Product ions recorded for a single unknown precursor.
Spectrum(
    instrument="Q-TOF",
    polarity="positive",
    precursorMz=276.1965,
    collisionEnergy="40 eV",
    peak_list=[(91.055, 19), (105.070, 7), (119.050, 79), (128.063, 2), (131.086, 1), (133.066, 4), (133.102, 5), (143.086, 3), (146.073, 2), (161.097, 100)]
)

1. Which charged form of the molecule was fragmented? [M+H]+
2. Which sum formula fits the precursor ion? C17H26NO2+
3. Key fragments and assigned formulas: 161.097 C11H13O+; 133.102 C10H13+; 119.050 C8H7O+; 105.070 C8H9+; 91.055 C7H7+
4. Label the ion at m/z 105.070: C8H9+
5. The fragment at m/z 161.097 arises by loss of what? C6H13NO
6. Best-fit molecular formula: C17H25NO2
7. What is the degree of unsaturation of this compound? 6
8. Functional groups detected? alcohol, secondary amine, benzene ring
9. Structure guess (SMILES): CC1(C)Cc2cccc(CNCC3(CCO)CC3)c2O1
